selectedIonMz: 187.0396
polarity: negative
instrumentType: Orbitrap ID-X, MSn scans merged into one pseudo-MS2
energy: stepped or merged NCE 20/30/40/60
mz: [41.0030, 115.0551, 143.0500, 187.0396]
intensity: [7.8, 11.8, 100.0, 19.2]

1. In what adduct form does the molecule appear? [M-H]-
2. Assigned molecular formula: C11H8O3
3. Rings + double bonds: 8
4. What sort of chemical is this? Naphthalenes / Naphthalenecarboxylic acids and derivatives
5. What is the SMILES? O=C(O)c1ccc2ccccc2c1O
6. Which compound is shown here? 1-Hydroxy-2-naphthoic acid
